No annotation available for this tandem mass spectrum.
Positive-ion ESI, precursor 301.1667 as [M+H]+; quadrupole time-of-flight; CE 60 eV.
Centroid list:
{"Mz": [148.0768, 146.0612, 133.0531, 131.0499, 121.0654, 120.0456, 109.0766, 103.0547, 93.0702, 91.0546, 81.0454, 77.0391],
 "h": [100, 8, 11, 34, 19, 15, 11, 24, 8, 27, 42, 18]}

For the [M+H]+ case the neutral comes to 301.1667 - 1.0073 = 300.1594 Da.
Tolerance 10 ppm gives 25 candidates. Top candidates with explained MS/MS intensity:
C16H20N4O2 +2.7 ppm, 95%
C14H25N2O3P -2.9 ppm, 89%
C11H21ClN8 +5.5 ppm, 94%
C9H17FN10O +7.8 ppm, 95%
Equal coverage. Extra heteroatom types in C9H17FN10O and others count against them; C16H20N4O2 stands (+2.7 ppm, RDBE 9).
Formulas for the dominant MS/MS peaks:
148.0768 C9H10NO+, loss of C7H11N3O
131.0499 C9H7O+, loss of C7H14N4O
103.0547 C8H7+, loss of C8H14N4O2
91.0546 C7H7+, loss of C9H14N4O2; benzyl/tropylium
81.0454 C4H5N2+, loss of C12H16N2O2
Everything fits N-[(1-ethyl-1H-pyrazol-5-yl)methyl]-2,3,4,5-tetrahydro-1,4-benzoxazepine-5-carboxamide, C16H20N4O2, SMILES c1cccc2c1OCCNC2C(=O)NCc1ccnn1CC.
